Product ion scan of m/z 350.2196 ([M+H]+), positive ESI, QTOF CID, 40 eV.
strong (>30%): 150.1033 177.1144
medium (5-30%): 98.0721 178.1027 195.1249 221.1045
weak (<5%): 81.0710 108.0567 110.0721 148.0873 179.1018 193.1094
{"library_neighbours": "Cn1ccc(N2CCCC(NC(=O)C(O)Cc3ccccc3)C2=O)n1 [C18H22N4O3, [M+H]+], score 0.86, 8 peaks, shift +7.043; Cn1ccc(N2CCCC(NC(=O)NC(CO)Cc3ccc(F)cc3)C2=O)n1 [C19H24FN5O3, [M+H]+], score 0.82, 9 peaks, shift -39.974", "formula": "C17H27N5O3", "fragments": "221.1045 C10H13N4O2+, 195.1249 C9H15N4O+, 193.1094 C9H13N4O+, 177.1144 C9H13N4+, 150.1033 C8H12N3+, 98.0721 C4H8N3+", "smiles": "COCC1(CNC(=O)NC2CCCN(c3ccn(C)n3)C2=O)CCC1"}
